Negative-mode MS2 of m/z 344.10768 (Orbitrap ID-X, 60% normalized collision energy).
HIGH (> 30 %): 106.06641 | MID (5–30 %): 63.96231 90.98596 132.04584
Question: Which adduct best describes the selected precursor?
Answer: [M-H]-
Question: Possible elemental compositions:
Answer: C17H19N3O3S (+0.7 ppm), C14H23ClF3NOS (+2.5 ppm), C20H15F4N (+2.6 ppm), C14H17F2N3O5 (+3.9 ppm); 37 CHNOPSFCl formulas within 5 ppm
Question: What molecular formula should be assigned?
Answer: C17H19N3O3S
Question: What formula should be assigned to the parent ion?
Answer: C17H18N3O3S-
Question: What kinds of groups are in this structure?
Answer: amide; aniline nitrogen; sulfonamide; benzene ring; pyridine
Question: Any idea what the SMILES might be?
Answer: Cc1ccc(CC(=O)Nc2cccc(N3CCCS3(=O)=O)c2)cn1
